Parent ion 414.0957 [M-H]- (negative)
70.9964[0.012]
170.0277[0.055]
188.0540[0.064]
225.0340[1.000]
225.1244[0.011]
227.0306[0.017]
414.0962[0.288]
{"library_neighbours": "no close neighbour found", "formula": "C20H21N3O3S2", "rdbe": "12", "smiles": "CNS(=O)(=O)c1ccc(CNC(=O)c2sc(Cc3ccccc3)nc2C)cc1", "name": "2-benzyl-4-methyl-N-{[4-(methylsulfamoyl)phenyl]methyl}-1,3-thiazole-5-carboxamide", "instrument": "Bruker timsTOF Pro 2", "collision_energy": "20 eV", "ccs": "210.1"}
